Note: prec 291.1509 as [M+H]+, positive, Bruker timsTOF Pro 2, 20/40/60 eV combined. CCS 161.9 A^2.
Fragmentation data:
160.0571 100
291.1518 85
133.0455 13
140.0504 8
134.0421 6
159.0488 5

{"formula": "C16H19FN2O2", "name": "[(2S,4R)-1-[(6-fluoroquinolin-8-yl)methyl]-4-methoxypyrrolidin-2-yl]methanol", "smiles": "C(c1cc(F)cc2cccnc12)N1CC(OC)CC1CO"}
